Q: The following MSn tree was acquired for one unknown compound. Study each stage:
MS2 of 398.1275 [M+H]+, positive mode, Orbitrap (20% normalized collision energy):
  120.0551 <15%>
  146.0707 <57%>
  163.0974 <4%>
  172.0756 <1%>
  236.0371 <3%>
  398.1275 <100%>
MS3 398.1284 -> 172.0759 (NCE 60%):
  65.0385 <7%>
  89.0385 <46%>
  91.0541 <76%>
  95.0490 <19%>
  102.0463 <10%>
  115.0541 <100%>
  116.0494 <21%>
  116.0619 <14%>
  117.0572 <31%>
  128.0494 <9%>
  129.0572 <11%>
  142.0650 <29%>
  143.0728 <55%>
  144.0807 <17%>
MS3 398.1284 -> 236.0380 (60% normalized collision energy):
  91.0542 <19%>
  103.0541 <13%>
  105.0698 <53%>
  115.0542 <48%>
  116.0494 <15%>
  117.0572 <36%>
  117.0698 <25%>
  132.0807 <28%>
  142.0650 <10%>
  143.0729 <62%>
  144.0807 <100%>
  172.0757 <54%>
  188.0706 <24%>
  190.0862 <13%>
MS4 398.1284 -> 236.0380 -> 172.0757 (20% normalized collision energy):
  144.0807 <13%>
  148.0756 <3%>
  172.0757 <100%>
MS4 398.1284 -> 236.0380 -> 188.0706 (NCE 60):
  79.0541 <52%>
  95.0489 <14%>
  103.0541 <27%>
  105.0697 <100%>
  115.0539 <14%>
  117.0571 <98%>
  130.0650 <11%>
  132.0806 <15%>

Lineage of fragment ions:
C19H20N5O3S+ -(C8H10N4O2S)-> C11H10NO+
C19H20N5O3S+ -(C8H10N4)-> C11H10NO3S+ -(O2S)-> C11H10NO+
C19H20N5O3S+ -(C8H10N4)-> C11H10NO3S+ -(OS)-> C11H10NO2+
FORMULA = C19H19N5O3S
SMILES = O=S(=O)(NC(C)c1nnc2ccccn12)c1cc2c3c(c1)CC(=O)N3CCC2
